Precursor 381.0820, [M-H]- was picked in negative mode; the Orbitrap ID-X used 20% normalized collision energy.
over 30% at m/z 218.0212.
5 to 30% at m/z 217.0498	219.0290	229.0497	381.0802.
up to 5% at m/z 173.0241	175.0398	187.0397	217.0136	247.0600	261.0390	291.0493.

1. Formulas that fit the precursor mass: C17H18O10 (-1.9 ppm), C16H21F3O3S2 (+2.2 ppm), C17H9F3N8 (-2.5 ppm), C10H14F3N8O3P (+3.7 ppm); 92 CHNOPSFCl formulas within 5 ppm
2. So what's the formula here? C17H18O10
3. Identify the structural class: Organooxygen compounds / Carbohydrates and carbohydrate conjugates
4. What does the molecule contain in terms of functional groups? carboxylic acid, phenol, alcohol, glycoside, benzene ring
5. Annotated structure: O=C(O)c1cc(O)c2cccc(O)c2c1OC1OC(CO)C(O)C(O)C1O
